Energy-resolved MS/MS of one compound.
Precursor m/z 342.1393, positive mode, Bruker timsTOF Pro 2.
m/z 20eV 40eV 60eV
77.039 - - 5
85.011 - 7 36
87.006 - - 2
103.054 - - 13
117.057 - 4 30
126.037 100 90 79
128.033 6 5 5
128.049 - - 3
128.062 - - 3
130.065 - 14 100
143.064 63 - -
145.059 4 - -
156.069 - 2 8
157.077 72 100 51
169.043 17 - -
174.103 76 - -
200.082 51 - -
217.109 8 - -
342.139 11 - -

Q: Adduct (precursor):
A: [M+H]+
Q: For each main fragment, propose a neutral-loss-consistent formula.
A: 200.082 C11H10N3O+; 174.103 C10H12N3+; 169.043 C7H9N2OS+; 157.077 C10H9N2+; 143.064 C6H11N2S+; 126.037 C6H8NS+; 117.057 C8H7N+
Q: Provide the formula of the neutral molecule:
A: C17H19N5OS
Q: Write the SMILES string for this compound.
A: Cc1nc(C(C)NC(=O)NCc2ccccc2-n2cccn2)cs1
